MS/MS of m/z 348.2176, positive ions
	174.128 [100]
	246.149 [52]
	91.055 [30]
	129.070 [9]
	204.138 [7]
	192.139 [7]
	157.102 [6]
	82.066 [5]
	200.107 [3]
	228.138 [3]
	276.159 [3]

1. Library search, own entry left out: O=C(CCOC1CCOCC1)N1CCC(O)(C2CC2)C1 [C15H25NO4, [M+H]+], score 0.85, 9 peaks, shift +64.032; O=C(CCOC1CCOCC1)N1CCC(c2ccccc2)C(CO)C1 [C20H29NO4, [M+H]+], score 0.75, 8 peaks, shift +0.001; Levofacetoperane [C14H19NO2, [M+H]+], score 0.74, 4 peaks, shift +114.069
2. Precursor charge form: [M+H]+
3. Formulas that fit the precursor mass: C20H29NO4 (+1.9 ppm), C18H31F2NOS (+2.5 ppm), C15H30ClN5O2 (+4.4 ppm); 22 CHNOPSFCl formulas within 10 ppm
4. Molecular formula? C20H29NO4
5. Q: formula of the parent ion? C20H30NO4+
6. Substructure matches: amide, alcohol, benzene ring, piperidine
7. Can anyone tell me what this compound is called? 1-[3-(hydroxymethyl)-3-phenylpiperidin-1-yl]-3-(oxan-4-yloxy)propan-1-one
8. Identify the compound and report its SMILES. O=C(CCOC1CCOCC1)N1CCCC(CO)(c2ccccc2)C1
9. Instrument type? Bruker timsTOF Pro 2
10. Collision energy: 40 eV
11. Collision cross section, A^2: 186.9
